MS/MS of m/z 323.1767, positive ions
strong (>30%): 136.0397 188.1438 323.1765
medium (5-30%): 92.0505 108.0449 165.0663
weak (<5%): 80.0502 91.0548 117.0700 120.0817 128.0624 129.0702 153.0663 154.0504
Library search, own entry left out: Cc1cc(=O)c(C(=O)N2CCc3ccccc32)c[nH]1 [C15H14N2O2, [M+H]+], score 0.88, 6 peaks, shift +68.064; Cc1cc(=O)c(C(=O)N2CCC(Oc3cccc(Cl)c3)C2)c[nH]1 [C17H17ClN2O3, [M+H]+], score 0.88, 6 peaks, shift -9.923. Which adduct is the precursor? [M+H]+. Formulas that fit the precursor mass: C17H23FN2O3 (+0.5 ppm), C14H24F2N2O4 (-3.1 ppm), C20H22N2O2 (+4.0 ppm), C17H23F5 (-8.0 ppm), C10H26N8S2 (-8.6 ppm); 27 CHNOPSFCl formulas within 10 ppm. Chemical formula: C20H22N2O2. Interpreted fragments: 188.1438 C13H18N+; 165.0663 C8H9N2O2+; 136.0397 C7H6NO2+. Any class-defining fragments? 91.0548 = benzyl/tropylium. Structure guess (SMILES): Cc1cncc(C(=O)N2CC(c3ccccc3)C3(CCC3)C2)c1O. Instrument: Bruker timsTOF Pro 2. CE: 20/40/60 eV combined. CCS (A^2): 182.7.
